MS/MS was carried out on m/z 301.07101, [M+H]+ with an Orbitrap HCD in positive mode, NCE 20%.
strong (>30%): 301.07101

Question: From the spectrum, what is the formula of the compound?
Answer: C16H12O6
Question: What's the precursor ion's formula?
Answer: C16H13O6+
